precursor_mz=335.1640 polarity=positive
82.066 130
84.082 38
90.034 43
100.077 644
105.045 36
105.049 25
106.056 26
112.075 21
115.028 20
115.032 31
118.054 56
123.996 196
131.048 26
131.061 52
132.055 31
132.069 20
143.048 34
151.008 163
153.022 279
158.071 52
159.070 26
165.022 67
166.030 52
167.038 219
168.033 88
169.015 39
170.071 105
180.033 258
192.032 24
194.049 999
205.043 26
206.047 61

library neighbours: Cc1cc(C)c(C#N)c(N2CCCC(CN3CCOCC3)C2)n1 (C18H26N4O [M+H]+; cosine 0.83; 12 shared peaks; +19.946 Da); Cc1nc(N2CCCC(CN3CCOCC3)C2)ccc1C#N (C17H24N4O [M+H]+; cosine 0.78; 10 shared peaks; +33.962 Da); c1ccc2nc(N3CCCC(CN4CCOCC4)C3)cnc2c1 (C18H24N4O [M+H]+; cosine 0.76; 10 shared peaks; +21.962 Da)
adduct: [M+H]+
neutral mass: 334.1560
formula: C17H23ClN4O
smiles: Cc1nc(N2CCCC(CN3CCC(O)C3)C2)c(Cl)cc1C#N
instrument: Bruker timsTOF Pro 2
collision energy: 60 eV
ccs: 177.8
